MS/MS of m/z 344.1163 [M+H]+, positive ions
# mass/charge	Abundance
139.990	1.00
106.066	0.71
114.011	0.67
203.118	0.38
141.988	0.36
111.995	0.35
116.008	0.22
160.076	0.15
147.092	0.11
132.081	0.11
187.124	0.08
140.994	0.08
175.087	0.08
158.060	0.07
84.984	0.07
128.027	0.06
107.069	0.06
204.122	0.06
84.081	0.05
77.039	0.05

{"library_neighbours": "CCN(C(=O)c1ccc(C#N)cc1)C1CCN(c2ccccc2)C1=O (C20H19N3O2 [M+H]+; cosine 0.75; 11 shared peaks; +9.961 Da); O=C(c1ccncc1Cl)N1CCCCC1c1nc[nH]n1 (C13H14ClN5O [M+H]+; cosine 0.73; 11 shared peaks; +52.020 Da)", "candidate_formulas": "C11H17F4N5OS (+0.1 ppm), C18H18ClN3O2 (+0.8 ppm), C15H22Cl2F3N (+2.6 ppm), C10H16F3N5O5 (-3.9 ppm), C13H15F6N3O (-8.5 ppm); 67 CHNOPSFCl formulas within 10 ppm", "formula": "C18H18ClN3O2", "smiles": "O=C1C(N(CC)C(=O)c2ccncc2Cl)CCN1c1ccccc1", "instrument": "Bruker timsTOF Pro 2", "collision_energy": "40 eV", "ccs": "183.6"}
